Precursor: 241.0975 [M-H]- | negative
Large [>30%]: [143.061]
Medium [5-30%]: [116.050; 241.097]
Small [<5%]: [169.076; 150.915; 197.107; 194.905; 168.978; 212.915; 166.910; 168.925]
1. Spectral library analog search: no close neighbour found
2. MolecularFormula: C14H14N2O2
3. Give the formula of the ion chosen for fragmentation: C14H13N2O2-
4. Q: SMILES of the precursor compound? O=C(O)C1CCC1n1cc(-c2ccccc2)cn1
5. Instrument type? Orbitrap ID-X
6. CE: stepped or merged NCE 20/30/60
